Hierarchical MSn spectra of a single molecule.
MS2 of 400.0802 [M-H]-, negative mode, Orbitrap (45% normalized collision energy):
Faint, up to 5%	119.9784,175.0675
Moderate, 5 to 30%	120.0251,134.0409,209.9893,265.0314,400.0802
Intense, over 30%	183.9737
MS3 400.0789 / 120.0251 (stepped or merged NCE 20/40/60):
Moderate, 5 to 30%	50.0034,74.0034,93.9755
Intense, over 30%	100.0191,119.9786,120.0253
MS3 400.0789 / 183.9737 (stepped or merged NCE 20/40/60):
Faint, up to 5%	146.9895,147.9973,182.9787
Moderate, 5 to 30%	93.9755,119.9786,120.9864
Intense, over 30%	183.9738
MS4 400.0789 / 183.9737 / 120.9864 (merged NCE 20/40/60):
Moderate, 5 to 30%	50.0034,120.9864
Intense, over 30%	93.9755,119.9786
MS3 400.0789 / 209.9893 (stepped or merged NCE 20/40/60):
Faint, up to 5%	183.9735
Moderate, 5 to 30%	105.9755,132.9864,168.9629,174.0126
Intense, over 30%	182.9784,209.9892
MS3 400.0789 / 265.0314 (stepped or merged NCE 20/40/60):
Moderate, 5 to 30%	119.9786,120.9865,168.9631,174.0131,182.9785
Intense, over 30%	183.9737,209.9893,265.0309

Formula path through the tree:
C19H16ClFN5S-, minus C12H13ClN4S gives C7H3FN-
C19H16ClFN5S-, minus C13H13FN2 gives C6H3ClN3S-
C19H16ClFN5S-, minus C11H11FN2 gives C8H5ClN3S-
C19H16ClFN5S-, minus C8H6FN gives C11H10ClN4S-
- Write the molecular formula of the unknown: C19H17ClFN5S
- What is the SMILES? N#Cc1cc(CN2CCC(Nc3ncnc4sc(Cl)cc34)CC2)ccc1F
